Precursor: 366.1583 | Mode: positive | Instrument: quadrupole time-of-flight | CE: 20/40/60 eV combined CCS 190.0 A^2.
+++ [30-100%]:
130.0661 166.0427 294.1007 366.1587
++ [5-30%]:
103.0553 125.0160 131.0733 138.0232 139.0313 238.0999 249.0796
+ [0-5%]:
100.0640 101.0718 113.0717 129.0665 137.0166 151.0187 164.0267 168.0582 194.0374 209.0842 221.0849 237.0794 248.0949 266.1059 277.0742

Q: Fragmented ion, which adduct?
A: [M+H]+
Q: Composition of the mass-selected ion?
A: C18H25ClN3O3+
Q: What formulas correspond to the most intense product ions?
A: 294.1007 C14H17ClN3O2+, 166.0427 C9H9ClN+, 130.0661 C9H8N+
Q: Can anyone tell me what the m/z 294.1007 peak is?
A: C14H17ClN3O2+
Q: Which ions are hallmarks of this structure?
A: 125.0160 = chlorobenzyl
Q: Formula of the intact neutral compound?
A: C18H24ClN3O3
Q: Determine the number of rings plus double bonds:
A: 8
Q: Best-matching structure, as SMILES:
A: CC1(C)COC(c2ccccc2Cl)CN1CC(=O)N1CCNC(=O)C1
